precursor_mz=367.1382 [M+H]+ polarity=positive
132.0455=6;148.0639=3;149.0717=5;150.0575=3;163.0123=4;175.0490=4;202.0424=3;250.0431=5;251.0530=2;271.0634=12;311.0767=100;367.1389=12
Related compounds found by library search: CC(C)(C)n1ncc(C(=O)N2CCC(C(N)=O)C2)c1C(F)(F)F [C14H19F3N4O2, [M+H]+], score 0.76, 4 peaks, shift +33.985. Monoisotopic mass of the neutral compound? 366.1304. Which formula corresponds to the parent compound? C17H17F3N4O2. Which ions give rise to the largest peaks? 311.0767 C13H10F3N4O2+, 271.0634 C13H8FN4O2+, 175.0490 C9H7N2O2+, 163.0123 C5H2F3N2O+. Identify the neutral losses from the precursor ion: C4H8 (butene) to 311.0767. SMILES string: Cc1nc2cc(NC(=O)c3cnn(C(C)(C)C)c3C(F)(F)F)ccc2o1. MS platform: Bruker timsTOF Pro 2. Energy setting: 20/40/60 eV combined. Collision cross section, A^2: 189.8.
